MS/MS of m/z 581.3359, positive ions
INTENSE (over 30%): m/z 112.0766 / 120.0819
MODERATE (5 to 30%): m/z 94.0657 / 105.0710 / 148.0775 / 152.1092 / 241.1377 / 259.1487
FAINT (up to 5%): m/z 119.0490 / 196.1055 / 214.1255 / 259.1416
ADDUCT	[2M+H]+
NEUTRAL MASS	290.1630
FORMULA	C16H22N2O3
SMILES	COCc1ccccc1CNC(=O)C1CC2OCCC2N1
NAME	rac-(3aR,5R,6aR)-N-{[2-(methoxymethyl)phenyl]methyl}-hexahydro-2H-furo[3,2-b]pyrrole-5-carboxamide
INSTRUMENT	Bruker timsTOF Pro 2
COLLISION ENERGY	60 eV
CCS	232.7
